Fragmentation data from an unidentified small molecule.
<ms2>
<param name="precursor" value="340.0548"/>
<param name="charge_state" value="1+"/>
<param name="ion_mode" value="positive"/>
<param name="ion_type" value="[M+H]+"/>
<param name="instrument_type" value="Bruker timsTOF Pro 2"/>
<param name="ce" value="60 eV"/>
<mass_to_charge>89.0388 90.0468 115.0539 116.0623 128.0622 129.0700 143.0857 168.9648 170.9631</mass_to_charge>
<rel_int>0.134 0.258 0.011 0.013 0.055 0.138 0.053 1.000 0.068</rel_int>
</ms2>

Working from [M+H]+: M = 340.0548 - 1.0073 = 339.0475 Da.
Elemental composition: C15H18BrNO3, +1.5 ppm, RDBE 7.
Annotated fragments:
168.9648 C7H6Br+, loss of C8H13NO3
143.0857 C11H11+, loss of C4H8BrNO3
Likely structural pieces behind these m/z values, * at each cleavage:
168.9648 *C(*)c1ccc(Br)cc1
143.0857 *c1ccc(C(*)C2CCC2)cc1
It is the C15H18BrNO3 compound drawn as CC(C(=O)O)C(=O)NC(c1ccc(Br)cc1)C1CCC1.
